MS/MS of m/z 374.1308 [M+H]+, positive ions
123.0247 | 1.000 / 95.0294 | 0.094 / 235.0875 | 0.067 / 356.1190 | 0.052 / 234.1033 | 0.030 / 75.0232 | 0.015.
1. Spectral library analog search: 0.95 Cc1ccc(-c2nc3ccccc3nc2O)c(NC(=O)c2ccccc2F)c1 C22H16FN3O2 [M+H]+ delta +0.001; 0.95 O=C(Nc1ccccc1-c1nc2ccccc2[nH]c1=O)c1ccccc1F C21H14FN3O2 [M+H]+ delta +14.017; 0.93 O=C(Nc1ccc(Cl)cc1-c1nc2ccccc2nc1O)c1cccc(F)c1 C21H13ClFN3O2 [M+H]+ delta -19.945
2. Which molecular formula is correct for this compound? C22H16FN3O2
3. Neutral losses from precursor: H2O (water) to 356.1190
4. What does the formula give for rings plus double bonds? 16
5. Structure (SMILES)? Cc1ccc(NC(=O)c2cccc(F)c2)c(-c2nc3ccccc3nc2O)c1
6. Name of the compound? 3-fluoro-N-[2-(3-hydroxyquinoxalin-2-yl)-4-methylphenyl]benzamide
7. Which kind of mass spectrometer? Bruker timsTOF Pro 2
8. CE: 40 eV
9. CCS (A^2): 186.1
